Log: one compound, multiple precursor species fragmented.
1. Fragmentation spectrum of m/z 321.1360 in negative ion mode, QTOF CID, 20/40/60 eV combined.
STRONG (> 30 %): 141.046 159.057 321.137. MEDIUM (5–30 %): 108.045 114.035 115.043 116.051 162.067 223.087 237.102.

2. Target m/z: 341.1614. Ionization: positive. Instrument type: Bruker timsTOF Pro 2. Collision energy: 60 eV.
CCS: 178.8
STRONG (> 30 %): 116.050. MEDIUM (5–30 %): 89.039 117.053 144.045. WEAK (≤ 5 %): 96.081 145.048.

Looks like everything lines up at 340.1538 from 321.1360 as [M-H-H2O]-, 340.1541 from 341.1614 as [M+H]+ neutral.
Give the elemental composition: C18H20N4O3
What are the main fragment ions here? from the [M-H-H2O]- precursor, 159.057 C9H7N2O-; 141.046 C9H5N2-; 116.051 C8H6N-; 115.043 C8H5N-; 108.045 C6H6NO-
Which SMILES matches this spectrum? Cc1noc(CC2(O)CCCN(C(=O)c3cccc4cc[nH]c34)C2)n1
Any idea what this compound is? 1-(1H-indole-7-carbonyl)-3-[(3-methyl-1,2,4-oxadiazol-5-yl)methyl]piperidin-3-ol
